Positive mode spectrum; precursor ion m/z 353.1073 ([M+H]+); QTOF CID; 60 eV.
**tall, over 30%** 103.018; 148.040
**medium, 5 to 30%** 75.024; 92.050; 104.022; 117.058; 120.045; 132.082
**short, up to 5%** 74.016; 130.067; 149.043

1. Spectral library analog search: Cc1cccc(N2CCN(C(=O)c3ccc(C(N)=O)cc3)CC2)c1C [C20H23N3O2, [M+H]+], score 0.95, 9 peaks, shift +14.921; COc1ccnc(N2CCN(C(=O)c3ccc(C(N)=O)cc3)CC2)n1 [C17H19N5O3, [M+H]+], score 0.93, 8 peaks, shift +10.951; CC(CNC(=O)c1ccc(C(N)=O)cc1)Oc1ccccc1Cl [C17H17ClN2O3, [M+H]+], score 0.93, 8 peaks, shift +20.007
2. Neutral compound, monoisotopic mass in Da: 352.0994
3. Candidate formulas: C14H25Cl2F3S (-1.7 ppm), C18H16N4O2S (+1.8 ppm), C11H17FN4O8 (-8.6 ppm); 113 CHNOPSFCl formulas within 10 ppm
4. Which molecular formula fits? C18H16N4O2S
5. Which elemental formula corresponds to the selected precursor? C18H17N4O2S+
6. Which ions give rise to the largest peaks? 148.040 C8H6NO2+; 120.045 C7H6NO+; 103.018 C7H3O+
7. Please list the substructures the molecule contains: amide; benzene ring
8. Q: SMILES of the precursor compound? c1(C(=O)Nc2nnc(-c3ccc(C)cc3C)s2)ccc(C(N)=O)cc1
